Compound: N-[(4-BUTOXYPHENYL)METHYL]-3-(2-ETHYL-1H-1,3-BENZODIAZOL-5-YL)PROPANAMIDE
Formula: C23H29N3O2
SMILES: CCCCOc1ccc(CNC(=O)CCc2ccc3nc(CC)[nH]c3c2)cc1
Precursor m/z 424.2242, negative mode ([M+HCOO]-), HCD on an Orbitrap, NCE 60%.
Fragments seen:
{"ms2": [[41.998, 0.07, "CNO-"], [120.045, 0.36, "C7H6NO-"], [158.084, 0.49, "C10H10N2-"], [162.055, 0.06, "C9H8NO2-"], [171.092, 1.00, "C11H11N2-"], [172.100, 0.07, "C11H12N2-"], [214.098, 0.29, "C12H12N3O-"], [215.105, 0.23], [216.113, 0.79, "C12H14N3O-"], [247.095, 0.06], [272.176, 0.07], [378.217, 0.34, "C23H28N3O2-"]]}
